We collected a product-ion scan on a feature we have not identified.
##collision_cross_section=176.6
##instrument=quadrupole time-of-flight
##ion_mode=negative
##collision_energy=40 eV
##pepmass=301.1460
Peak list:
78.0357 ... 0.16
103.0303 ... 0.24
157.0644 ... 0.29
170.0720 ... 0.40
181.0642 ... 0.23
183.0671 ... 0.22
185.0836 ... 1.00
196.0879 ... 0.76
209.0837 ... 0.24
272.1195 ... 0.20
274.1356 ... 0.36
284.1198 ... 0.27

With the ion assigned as [M-H]-, the free molecule has mass 301.1460 + 1.0073 = 302.1533.
Within 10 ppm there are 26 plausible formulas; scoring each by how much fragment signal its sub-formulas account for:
C19H18N4 +0.4 ppm, 100%
C9H16F2N10 +1.8 ppm, 100%
C16H19FN4O -3.4 ppm, 100%
C18H22O4 +4.9 ppm, 63%
C14H24FN2O2P -8.8 ppm, 74%
Parsimony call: C19H18N4 (+0.4 ppm, RDBE 13) beats C9H16F2N10, which covers the fragments equally but needs more heteroatom kinds.
Diagnostic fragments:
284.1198 C19H14N3-, loss of ammonia (H3N)
274.1356 C18H16N3-, loss of hydrogen cyanide (CHN)
209.0837 C12H9N4-, loss of C7H8
196.0879 C12H10N3-, loss of C7H7N
185.0836 C10H9N4-, loss of C9H8
181.0642 C11H7N3-, loss of C8H10N
170.0720 C10H8N3-, loss of C9H9N
157.0644 C9H7N3-, loss of C10H10N
103.0303 C6H3N2-, loss of C13H14N2
Substructure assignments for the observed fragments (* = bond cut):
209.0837 *c1cc(NC2CC2*)nc(-c2ccncc2)n1
185.0836 *Nc1cc(C)nc(-c2ccncc2)n1
170.0720 *c1cc(C)nc(-c2ccncc2)n1
157.0644 *c1cc(*)nc(-c2ccncc2)n1
Answer: C19H18N4, Cc1cc(NC2CC2c2ccccc2)nc(-c2ccncc2)n1
